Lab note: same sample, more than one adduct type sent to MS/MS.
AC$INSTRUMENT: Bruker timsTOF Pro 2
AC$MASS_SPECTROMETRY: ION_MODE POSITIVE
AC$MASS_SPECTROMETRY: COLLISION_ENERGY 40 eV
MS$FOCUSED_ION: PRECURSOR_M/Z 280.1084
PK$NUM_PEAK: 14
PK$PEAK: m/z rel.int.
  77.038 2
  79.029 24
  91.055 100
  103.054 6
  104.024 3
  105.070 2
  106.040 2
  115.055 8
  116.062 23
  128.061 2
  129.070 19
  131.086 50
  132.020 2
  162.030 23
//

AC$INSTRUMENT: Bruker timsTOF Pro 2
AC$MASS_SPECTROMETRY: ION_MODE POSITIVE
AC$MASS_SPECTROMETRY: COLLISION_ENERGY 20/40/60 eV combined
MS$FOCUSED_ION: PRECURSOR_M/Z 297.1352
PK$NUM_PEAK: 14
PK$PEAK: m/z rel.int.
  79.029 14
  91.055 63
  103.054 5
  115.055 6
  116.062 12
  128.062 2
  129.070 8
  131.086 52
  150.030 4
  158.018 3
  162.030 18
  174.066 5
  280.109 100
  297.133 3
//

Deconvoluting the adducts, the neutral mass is 296.1277 from 280.1084 as [M+H-NH3]+, 296.1279 from 297.1352 as [M+H]+.
{"formula": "C16H16N4O2", "fragments": "from the [M+H]+ precursor, 280.109 C16H14N3O2+; 162.030 C7H4N3O2+; 131.086 C10H11+; 91.055 C7H7+; 79.029 C4H3N2+", "smiles": "NC(=O)c1nccnc1C(=O)N1CCC(c2ccccc2)C1", "name": "3-(3-phenylpyrrolidine-1-carbonyl)pyrazine-2-carboxamide"}
